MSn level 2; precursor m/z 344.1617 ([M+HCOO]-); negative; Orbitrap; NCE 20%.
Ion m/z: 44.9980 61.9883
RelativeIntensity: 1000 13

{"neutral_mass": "299.1634", "formula": "C17H21N3O2", "precursor_ion": "C18H22N3O4-", "smiles": "Cc1ccccc1-n1cc(C(=O)NCC2CCCOC2)cn1"}
